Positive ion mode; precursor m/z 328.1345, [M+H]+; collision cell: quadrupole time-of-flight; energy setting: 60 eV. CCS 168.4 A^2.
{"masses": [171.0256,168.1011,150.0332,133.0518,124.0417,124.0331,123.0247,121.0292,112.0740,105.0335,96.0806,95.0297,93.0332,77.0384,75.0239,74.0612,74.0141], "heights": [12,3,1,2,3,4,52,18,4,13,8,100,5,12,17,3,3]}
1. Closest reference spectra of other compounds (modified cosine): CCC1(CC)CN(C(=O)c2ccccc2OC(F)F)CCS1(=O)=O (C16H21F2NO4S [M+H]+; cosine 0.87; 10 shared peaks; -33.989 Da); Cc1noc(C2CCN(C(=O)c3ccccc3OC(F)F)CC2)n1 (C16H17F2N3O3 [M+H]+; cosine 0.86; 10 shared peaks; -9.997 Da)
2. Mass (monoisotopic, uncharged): 327.1282
3. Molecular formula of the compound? C16H19F2NO4
4. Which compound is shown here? 4-[2-(difluoromethoxy)benzoyl]-1,9-dioxa-4-azaspiro[5.5]undecane
5. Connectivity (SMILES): C12(CCOCC1)CN(C(=O)c1ccccc1OC(F)F)CCO2
